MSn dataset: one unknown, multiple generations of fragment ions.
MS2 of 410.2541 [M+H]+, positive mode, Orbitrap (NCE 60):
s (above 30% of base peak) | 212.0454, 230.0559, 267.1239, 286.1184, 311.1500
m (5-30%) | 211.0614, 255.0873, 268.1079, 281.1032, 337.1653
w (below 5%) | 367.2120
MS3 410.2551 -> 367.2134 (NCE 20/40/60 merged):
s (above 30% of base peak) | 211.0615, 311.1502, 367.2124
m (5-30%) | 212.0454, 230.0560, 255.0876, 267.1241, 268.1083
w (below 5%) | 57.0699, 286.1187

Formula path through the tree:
C23H32N5O2+ -(C2H5N)-> C21H27N4O2+
formula: C23H31N5O2
name: 5-(2-METHYLPROPYL)-2-[4-(2-METHYLPROPYL)PIPERAZINE-1-CARBONYL]-4H,5H-PYRAZOLO[1,5-A]QUINOXALIN-4-ONE
smiles: CC(C)CN1CCN(C(=O)c2cc3c(=O)n(CC(C)C)c4ccccc4n3n2)CC1
